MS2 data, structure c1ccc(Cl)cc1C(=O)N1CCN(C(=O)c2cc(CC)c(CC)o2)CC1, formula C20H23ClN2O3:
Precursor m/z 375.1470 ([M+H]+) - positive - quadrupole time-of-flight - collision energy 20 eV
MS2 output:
138.9951 21 C7H4ClO+
151.0760 100 C9H11O2+
251.0586 19 C12H12ClN2O2+
375.1476 27 C20H24ClN2O3+
CCS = 197.6
